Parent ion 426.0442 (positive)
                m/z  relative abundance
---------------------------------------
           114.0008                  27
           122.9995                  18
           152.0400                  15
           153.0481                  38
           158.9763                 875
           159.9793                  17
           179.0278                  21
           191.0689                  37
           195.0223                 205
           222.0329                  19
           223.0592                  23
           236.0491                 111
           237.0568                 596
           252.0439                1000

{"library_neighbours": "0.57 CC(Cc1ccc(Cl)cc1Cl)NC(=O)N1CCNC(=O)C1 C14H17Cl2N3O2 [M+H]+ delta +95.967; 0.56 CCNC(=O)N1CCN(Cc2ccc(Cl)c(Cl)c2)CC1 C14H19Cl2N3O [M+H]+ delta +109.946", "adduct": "[M+H]+", "candidate_formulas": "C18H17Cl2N3O3S (+0.4 ppm), C16H10ClF6N3O2 (+0.8 ppm), C11H8ClF4N9O3 (-1.3 ppm), C18H9F5N3O2P (+3.9 ppm); 138 CHNOPSFCl formulas within 5 ppm", "formula": "C18H17Cl2N3O3S", "fragments": "252.0439 C10H10N3O3S+, 236.0491 C10H10N3O2S+, 158.9763 C7H5Cl2+", "rdbe": "11", "smiles": "COCc1cnc2c(c1SCc1ccc(Cl)cc1Cl)c(=O)n(C)c(=O)n2C", "instrument": "Orbitrap ID-X", "collision_energy": "60% (normalized)"}
